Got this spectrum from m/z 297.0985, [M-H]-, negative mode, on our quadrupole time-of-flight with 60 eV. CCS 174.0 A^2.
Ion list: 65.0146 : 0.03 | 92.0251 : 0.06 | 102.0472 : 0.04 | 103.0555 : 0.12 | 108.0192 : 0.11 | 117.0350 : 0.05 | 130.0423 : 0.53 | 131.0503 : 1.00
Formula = C15H14N4O3
Smiles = NC(=O)Cn1cc(NC(=O)C2=Cc3ccccc3OC2)cn1
